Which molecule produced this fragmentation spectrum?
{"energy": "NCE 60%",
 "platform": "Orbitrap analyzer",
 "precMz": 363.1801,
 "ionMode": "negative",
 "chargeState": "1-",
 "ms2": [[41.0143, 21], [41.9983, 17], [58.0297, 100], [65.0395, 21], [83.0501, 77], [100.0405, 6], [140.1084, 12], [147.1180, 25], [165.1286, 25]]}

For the [M+Cl]- case the neutral comes to 363.1801 - 34.9694 = 328.2107 Da.
Formula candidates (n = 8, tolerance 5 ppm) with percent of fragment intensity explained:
C13H30F2N4OS -0.4 ppm, 33%
C15H28N4O4 -1.1 ppm, 100%
C9H29N8O3P +2.1 ppm, 49%
C14H31F2N2O2P +4.8 ppm, 33%
Going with C15H28N4O4 here - most fragments fit it, -1.1 ppm off, RDBE 4.
Working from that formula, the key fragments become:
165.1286 C11H17O-, loss of C4H11ClN4O3
140.1084 C8H14NO-, loss of C7H14ClN3O3
83.0501 C5H7O-, loss of C10H21ClN4O3
58.0297 C2H4NO-, loss of C13H24ClN3O3
41.9983 CNO-, loss of C14H28ClN3O3; cyanate
41.0143 CHN2-, loss of C14H27ClN2O4
Matched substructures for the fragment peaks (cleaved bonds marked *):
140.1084 *C(NC(C)=O)C(CC)CC
58.0297 *NC(C)=O
The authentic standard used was Peramivir, C15H28N4O4, SMILES CCC(CC)C(NC(C)=O)C1C(N=C(N)N)CC(C(=O)O)C1O.
What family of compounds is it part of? Organic acids and derivatives > Carboxylic acids and derivatives > Amino acids, peptides, and analogues
